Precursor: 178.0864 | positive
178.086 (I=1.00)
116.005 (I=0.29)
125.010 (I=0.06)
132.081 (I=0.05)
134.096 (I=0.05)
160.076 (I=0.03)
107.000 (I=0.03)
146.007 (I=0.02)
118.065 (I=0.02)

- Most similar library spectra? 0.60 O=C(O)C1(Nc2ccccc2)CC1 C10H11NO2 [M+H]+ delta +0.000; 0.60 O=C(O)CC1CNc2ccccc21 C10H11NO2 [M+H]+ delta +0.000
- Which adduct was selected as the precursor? [M+H]+
- Neutral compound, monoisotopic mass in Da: 177.0790
- Formula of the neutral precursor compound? C10H11NO2
- Which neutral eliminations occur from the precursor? H2O (water) to 160.076, CO2 (carbon dioxide) to 134.096, CH2O2 (formic acid (or H2O + CO)) to 132.081
- Note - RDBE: 6
- Write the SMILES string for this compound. Cc1ccncc1C1CC1C(=O)O
- Instrument: Orbitrap ID-X
- Energy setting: 20% (normalized)
